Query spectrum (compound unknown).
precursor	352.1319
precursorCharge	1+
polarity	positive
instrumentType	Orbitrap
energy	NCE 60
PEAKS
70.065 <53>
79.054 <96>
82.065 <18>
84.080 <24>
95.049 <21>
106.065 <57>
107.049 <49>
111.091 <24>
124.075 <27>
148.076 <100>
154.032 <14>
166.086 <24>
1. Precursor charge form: [M+H]+
2. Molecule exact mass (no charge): 351.1253
3. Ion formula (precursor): C16H22N3O4S+
4. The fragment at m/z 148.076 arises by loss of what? C7H12N2O3S
5. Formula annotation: C16H21N3O4S
6. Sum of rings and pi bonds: 8
7. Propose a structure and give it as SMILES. CC(=O)Nc1cc(S(=O)(=O)N2CCN(C3CC3)C(=O)C2)ccc1C
